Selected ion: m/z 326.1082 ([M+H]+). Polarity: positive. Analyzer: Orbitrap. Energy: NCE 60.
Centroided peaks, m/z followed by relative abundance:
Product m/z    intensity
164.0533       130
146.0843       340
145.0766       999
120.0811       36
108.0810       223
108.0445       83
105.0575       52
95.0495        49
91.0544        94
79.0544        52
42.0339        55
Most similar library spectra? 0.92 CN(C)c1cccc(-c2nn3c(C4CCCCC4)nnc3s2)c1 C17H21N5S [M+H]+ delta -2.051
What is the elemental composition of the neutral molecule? C16H15N5OS
Write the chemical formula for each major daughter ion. 108.0810 C7H10N+; 105.0575 C7H7N+; 91.0544 C7H7+; 79.0544 C6H7+; 42.0339 C2H4N+
Tentative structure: Cc1occc1-c1nnc2sc(-c3cccc(N(C)C)c3)nn12
